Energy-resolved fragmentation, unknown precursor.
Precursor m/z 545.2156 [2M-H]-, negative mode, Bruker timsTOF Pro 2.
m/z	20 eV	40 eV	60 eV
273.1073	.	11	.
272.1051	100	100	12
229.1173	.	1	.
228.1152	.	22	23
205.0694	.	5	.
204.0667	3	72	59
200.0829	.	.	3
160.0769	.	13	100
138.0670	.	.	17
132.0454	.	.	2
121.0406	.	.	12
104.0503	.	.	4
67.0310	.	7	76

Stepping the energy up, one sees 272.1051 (C14H14N3O3-) lose its lead to 160.0769 (C10H10NO-).
Fragments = 272.1051 C14H14N3O3-, 228.1152 C13H14N3O-, 204.0667 C11H10NO3-, 160.0769 C10H10NO-, 138.0670 C6H8N3O-, 121.0406 C6H5N2O-, 67.0310 C3H3N2-
Formula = C14H15N3O3
Smiles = O=C(CCn1cccn1)NCc1cccc(C(=O)O)c1
Name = 3-{[3-(1H-pyrazol-1-yl)propanamido]methyl}benzoic acid
